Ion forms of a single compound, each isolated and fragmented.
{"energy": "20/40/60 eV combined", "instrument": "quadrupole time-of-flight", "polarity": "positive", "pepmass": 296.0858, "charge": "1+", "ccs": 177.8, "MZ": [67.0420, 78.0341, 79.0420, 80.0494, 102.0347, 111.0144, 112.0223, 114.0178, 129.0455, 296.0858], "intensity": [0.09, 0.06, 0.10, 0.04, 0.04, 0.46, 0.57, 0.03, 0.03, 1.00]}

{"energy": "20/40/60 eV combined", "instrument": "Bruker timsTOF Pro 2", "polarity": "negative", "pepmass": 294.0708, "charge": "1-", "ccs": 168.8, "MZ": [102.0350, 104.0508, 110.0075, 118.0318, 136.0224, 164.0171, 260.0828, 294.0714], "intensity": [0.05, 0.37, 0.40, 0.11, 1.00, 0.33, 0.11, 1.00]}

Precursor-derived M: 295.0785 from 296.0858 as [M+H]+, 295.0781 from 294.0708 as [M-H]-.
{"formula": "C16H13N3OS", "fragments": "from the [M-H]- precursor, 164.0171 C8H6NOS-, 136.0224 C7H6NS-, 118.0318 C4H8NOS-, 110.0075 C5H4NS-, 104.0508 C7H6N-", "smiles": "c1cnccc1SC1CCN(c2ccc(C#N)cc2)C1=O"}
